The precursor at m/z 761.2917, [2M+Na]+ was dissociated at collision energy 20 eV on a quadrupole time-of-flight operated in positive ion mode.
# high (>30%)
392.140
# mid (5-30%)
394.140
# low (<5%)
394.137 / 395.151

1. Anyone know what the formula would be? C20H23N3O2S
